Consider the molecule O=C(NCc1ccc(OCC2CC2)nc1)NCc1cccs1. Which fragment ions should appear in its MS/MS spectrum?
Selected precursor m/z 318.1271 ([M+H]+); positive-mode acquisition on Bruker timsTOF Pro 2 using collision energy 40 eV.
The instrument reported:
96.045:42[C5H6NO+] 97.011:219[C5H5S+] 108.045:310[C6H6NO+] 125.071:29[C6H9N2O+] 133.040:123[C7H5N2O+] 151.051:999[C7H7N2O2+] 264.081:49[C12H14N3O2S+]
CCS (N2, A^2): 180.7
